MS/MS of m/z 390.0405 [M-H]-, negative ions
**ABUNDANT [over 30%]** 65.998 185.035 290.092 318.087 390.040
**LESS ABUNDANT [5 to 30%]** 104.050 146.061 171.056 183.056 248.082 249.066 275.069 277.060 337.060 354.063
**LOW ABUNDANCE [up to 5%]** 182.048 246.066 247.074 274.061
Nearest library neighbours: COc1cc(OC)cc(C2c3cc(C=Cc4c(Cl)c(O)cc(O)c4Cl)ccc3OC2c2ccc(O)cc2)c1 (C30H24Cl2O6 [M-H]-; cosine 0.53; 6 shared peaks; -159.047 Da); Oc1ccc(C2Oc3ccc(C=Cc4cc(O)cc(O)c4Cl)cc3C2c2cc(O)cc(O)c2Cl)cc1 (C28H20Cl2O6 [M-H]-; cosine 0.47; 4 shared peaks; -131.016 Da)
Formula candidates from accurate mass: C19H18ClNO2S2 (+2.6 ppm), C19H12F3NO3S (-3.1 ppm), C18H15Cl2N3O3 (-3.2 ppm); 97 CHNOPSFCl formulas within 5 ppm
Which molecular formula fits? C18H15Cl2N3O3
Candidate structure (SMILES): Cc1noc(C)c1-c1cc(Cl)c(Nc2ccccc2C(=O)NO)c(Cl)c1
MS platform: Orbitrap ID-X, MSn scans merged into one pseudo-MS2
Energy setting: NCE 15/20/40/60 merged
